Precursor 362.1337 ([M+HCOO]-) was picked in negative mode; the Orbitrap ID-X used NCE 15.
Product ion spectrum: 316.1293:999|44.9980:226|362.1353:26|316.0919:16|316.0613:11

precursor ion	C15H19F3N3O4-
formula	C14H18F3N3O2
rdbe	6
groups	amide, tertiary amine, pyridine, piperidine, trifluoromethyl
smiles	Cn1cc(C(=O)NC2CCN(CC(F)(F)F)CC2)ccc1=O
